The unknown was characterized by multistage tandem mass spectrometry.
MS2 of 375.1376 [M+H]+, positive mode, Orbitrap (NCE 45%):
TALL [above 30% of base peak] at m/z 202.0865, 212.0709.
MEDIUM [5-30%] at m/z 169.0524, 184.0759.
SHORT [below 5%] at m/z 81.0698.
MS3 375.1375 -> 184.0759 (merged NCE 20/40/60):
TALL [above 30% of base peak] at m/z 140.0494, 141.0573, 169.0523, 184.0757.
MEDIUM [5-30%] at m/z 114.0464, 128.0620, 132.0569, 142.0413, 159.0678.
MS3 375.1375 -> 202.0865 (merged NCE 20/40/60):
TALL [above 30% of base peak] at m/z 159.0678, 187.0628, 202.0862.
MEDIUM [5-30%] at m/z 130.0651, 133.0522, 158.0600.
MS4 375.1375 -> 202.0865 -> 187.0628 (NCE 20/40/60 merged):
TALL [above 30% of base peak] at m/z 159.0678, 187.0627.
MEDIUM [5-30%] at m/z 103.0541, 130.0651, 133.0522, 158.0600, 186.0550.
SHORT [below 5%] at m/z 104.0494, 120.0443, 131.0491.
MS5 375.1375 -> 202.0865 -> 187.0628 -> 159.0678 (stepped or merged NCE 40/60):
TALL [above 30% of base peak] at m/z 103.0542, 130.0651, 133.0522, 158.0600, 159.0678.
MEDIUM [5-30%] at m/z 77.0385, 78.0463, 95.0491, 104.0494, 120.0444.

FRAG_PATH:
C19H23N2O4S+ -(C7H13NO3S)-> C12H10NO+
Which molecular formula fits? C19H22N2O4S. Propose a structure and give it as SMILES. COc1ccc(-c2cncc(C(=O)NCC3CCS(=O)(=O)CC3)c2)cc1.
